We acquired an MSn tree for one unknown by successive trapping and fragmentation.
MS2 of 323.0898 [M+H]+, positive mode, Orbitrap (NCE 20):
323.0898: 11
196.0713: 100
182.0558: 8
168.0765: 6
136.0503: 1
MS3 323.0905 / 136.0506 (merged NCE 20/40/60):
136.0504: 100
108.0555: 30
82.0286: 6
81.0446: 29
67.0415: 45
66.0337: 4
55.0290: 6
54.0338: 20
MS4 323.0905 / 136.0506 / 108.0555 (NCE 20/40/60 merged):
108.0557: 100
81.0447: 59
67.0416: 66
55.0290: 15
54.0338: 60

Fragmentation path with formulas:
C14H16ClN4O3+, minus C8H10ClNO2 gives C6H6N3O+, minus CO gives C5H6N3+
{"formula": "C14H15ClN4O3", "smiles": "COCc1cc(=O)n(CC(=O)Nc2ccc(Cl)cc2)c(N)n1", "name": "2-[2-AMINO-4-(METHOXYMETHYL)-6-OXO-1,6-DIHYDROPYRIMIDIN-1-YL]-N-(4-CHLOROPHENYL)ACETAMIDE"}
